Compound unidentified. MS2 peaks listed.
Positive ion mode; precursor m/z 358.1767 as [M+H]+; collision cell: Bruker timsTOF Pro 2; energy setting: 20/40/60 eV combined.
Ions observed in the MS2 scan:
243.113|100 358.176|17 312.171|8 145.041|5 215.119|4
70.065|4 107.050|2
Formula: C19H23N3O4
Groups: carboxylic acid, amide, benzene ring, pyrrolidine
Smiles: n1c(-c2cccc(C(=O)N3CCCC3C(=O)O)c2)noc1CC(C)(C)C
